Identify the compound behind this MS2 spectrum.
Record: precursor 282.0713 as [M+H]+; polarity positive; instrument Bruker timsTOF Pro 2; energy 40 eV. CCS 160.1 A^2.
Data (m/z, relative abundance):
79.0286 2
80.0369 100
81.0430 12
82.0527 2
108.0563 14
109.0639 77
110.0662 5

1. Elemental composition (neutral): C12H12FN3O2S
2. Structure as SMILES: Cc1cc(F)ccc1S(=O)(=O)N(C)c1cnccn1
